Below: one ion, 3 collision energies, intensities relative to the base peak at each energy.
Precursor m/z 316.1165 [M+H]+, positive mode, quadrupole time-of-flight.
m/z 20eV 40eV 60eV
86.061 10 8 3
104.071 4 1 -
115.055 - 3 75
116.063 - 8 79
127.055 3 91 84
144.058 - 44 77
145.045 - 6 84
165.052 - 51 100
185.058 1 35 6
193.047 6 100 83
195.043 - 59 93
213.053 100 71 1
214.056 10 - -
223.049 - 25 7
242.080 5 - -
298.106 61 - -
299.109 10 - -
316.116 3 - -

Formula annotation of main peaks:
298.106 C15H15F3NO2+; 213.053 C11H8F3O+; 185.058 C10H8F3+; 145.045 C10H6F+; 116.063 C9H8+; 86.061 C4H8NO+
Based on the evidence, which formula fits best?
C15H16F3NO3
SMILES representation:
CC(CNC(=O)C1CC1c1ccc(C(F)(F)F)cc1)C(=O)O
What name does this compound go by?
2-methyl-3-({2-[4-(trifluoromethyl)phenyl]cyclopropyl}formamido)propanoic acid
